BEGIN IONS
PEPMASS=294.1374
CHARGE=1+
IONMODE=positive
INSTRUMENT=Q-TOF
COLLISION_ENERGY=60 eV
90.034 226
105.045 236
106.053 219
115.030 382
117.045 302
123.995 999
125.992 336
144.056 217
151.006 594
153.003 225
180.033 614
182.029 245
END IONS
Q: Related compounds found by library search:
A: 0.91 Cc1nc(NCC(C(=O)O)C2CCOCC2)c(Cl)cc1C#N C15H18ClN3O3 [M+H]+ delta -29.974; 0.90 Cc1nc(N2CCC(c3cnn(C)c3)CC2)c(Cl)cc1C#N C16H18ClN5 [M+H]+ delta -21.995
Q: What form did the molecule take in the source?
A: [M+H]+
Q: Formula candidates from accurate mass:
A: C12H23NO5S (+1.5 ppm), C15H20ClN3O (+2.2 ppm), C13H19N5OS (-3.1 ppm), C10H17F6N3 (-8.7 ppm), C12H24ClN3OS (-9.3 ppm); 24 CHNOPSFCl formulas within 10 ppm
Q: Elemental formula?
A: C15H20ClN3O
Q: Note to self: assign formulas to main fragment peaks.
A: 180.033 C8H7ClN3+, 151.006 C7H4ClN2+, 123.995 C6H3ClN+, 117.045 C7H5N2+, 115.030 C7H3N2+
Q: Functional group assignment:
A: alcohol; nitrile; pyridine; aryl chloride
Q: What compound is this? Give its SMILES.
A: Cc1nc(N2CCCC(CCO)CC2)c(Cl)cc1C#N
